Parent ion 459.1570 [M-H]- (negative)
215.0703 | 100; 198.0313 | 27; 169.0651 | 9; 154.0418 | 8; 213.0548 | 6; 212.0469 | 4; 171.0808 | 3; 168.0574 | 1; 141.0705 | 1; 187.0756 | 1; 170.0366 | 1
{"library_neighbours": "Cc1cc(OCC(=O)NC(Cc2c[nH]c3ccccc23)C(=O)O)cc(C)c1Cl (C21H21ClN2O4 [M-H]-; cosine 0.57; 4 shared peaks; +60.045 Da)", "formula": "C26H24N2O6", "class": "Carboxylic acids and derivatives", "name": "EiM07-17170", "smiles": "Cc1c(OCC(=O)NC(Cc2c[nH]c3ccccc23)C(=O)O)ccc2c3c(c(=O)oc12)CCC3", "instrument": "Orbitrap ID-X, MSn scans merged into one pseudo-MS2", "collision_energy": "NCE 20/30/40/60 merged"}
